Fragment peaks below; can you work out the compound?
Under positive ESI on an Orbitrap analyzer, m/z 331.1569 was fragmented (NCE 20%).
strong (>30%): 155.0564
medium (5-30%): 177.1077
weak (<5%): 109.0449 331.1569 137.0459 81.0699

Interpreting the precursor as [M+H]+ gives M = 331.1569 - 1.0073, i.e. 330.1496 Da.
Filtering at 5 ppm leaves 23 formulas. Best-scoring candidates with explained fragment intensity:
C14H28F2O2S2 -0.8 ppm, 76%
C17H19FN4O2 +1.3 ppm, 100%
C14H20F2N4O3 -2.2 ppm, 100%
C17H27FOS2 +2.7 ppm, 99%
No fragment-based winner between C17H19FN4O2 and C14H20F2N4O3; C17H19FN4O2 is assigned (+1.3 ppm, RDBE 10).
Fragments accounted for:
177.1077 C12H14F+, loss of C5H6N4O2
155.0564 C5H7N4O2+, loss of C12H13F
109.0449 C7H6F+, loss of C10H14N4O2; fluorobenzyl
Bond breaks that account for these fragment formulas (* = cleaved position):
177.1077 *C1(c2cccc(F)c2)CCCCC1
155.0564 *Nc1ncc(C(=O)NO)cn1
In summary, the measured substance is O=C(NO)c1cnc(NC2(c3cccc(F)c3)CCCCC2)nc1, of composition C17H19FN4O2.
